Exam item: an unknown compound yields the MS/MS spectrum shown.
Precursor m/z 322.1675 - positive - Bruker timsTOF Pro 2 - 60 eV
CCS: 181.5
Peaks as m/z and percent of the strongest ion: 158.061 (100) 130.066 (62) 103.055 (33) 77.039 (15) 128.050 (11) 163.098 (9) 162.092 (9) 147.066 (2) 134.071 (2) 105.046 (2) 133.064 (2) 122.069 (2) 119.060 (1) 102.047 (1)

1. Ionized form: [M+H]+
2. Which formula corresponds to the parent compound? C18H19N5O
3. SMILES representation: CNc1cc2c(nn1)CCN(C(=O)c1cn(C)c3ccccc13)C2
